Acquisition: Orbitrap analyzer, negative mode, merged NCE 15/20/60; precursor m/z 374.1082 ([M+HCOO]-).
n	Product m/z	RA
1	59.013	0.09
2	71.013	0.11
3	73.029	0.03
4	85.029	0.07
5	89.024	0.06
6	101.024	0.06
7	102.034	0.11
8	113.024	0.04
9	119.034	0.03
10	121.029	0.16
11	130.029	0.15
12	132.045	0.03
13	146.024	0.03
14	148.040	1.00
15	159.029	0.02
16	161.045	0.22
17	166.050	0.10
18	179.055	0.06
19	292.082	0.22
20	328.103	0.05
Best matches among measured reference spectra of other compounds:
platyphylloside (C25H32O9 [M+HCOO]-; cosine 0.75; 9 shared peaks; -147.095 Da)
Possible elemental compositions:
C18H17ClFN3 (+1.5 ppm), C15H18ClF2N3O (-2.0 ppm), C12H21F2NO5S (-2.6 ppm), C16H16FN5S (-3.2 ppm), C14H19NO8 (-3.2 ppm); 28 CHNOPSFCl formulas within 5 ppm
Composition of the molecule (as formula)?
C14H19NO8
Which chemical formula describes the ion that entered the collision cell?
C15H20NO10-
What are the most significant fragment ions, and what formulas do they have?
292.082 C14H14NO6-, 161.045 C6H9O5-, 148.040 C8H6NO2-
Identify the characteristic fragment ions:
59.013 = acetate or sugar cross-ring ion
Anyone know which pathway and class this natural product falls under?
Amino acids and Peptides; Amino acid glycosides; Cyanogenic glycosides
Best-matching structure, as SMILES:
N#CC=C1C=CC(O)C(O)C1OC1OC(CO)C(O)C(O)C1O
Best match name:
Lithospermoside
What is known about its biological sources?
Semiaquilegia adoxoides, Purshia mexicana, Tylosema fassoglense, among others
